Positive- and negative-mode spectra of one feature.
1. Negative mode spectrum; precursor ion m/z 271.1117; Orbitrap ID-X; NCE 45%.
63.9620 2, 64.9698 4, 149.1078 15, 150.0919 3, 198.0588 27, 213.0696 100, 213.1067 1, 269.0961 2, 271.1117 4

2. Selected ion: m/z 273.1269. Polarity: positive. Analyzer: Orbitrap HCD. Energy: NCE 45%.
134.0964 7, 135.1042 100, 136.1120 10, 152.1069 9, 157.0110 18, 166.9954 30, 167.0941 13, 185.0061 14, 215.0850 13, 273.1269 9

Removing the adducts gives 272.1190 from 271.1117 as [M-H]-; 272.1196 from 273.1269 as [M+H]+.
Question: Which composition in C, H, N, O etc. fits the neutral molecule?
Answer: C12H20N2O3S
Question: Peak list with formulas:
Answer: from the [M-H]- precursor, 213.0696 C9H13N2O2S-; 198.0588 C9H12NO2S-; 64.9698 HO2S-
Question: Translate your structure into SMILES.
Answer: CC(O)CNS(=O)(=O)c1ccc(C(C)(C)C)nc1
